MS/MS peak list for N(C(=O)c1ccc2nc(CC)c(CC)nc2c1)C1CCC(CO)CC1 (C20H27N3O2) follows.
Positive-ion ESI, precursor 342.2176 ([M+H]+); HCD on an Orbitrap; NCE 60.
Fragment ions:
mz: [55.0543,67.0542,93.0699,95.0855,130.0653,132.0809,156.0682,157.0762,159.0918,170.0842,172.0998,185.1076,186.1155,187.1232,201.0899,202.0977,213.1026,214.0978,215.1058,230.1292]
intensity: [51,258,56,220,49,186,71,102,48,92,192,433,50,670,125,61,816,196,648,1000]
ann: ["C4H7+","C5H7+","C7H9+","C7H11+",null,null,"C10H8N2+","C10H9N2+","C10H11N2+","C11H10N2+","C11H12N2+","C12H13N2+","C12H14N2+","C12H15N2+",null,"C11H12N3O+","C13H13N2O+","C12H12N3O+",null,"C13H16N3O+"]
